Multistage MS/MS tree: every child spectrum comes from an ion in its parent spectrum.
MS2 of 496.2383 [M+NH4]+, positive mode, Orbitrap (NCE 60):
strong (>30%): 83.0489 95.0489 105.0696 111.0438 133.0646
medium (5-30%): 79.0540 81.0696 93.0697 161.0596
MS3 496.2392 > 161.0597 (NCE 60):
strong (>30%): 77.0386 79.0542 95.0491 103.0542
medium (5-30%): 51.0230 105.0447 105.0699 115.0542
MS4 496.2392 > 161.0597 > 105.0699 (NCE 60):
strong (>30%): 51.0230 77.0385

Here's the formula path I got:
C21H38NO12+ -(C11H29NO10)-> C10H9O2+ -(C2O2)-> C8H9+
- Which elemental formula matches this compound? C21H34O12
- Compound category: Prenol lipids / Terpene glycosides
- What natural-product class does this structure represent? Terpenoids; Monoterpenoids
- What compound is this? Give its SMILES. CC(C)CC(=O)OC1OC=C(COC2OC(CO)C(O)C(O)C2O)C2CC(O)C(O)(CO)C12
- Identify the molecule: Kanokoside B
- Taxonomic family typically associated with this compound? Adoxaceae
